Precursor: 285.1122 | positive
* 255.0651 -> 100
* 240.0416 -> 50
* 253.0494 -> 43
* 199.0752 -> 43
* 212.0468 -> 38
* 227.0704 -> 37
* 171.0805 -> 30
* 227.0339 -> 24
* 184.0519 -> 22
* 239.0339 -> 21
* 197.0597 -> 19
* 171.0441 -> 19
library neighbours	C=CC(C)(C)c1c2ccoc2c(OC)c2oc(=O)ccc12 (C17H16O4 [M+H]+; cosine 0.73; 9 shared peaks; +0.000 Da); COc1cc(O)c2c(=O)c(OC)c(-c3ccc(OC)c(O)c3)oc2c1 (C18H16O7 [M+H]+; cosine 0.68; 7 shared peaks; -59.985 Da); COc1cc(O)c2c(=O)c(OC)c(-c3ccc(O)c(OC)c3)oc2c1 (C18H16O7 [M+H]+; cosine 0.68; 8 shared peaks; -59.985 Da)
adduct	[M+H]+
formula	C17H16O4
fragments	255.0651 C15H11O4+, 240.0416 C14H8O4+, 199.0752 C13H11O2+
class	Phenylpropanoids and polyketides > Coumarins and derivatives > Furanocoumarins
name	Furopinnarin
smiles	C=CC(C)(C)c1c2occc2c(OC)c2ccc(=O)oc12
main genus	Ruta
instrument	Orbitrap ID-X
collision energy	60% (normalized)
